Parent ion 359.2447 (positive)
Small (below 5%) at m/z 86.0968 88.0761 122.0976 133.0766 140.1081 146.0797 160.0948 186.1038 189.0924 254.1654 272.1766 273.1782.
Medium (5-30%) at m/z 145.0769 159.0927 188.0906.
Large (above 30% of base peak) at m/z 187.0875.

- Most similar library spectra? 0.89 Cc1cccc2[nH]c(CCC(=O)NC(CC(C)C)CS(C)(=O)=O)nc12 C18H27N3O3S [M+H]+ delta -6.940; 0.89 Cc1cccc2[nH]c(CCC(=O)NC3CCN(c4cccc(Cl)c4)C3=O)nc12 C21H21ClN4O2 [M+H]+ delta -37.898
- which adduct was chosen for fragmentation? [M+H]+
- Give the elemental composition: C20H30N4O2
- Which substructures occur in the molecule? amide, tertiary amine, benzene ring, morpholine, imidazole
- Assigned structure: CCC(C)(CNC(=O)CCCc1nc2ccccc2[nH]1)N1CCOCC1
- Instrument: Bruker timsTOF Pro 2
- Collision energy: 40 eV
- Collision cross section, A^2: 187.5
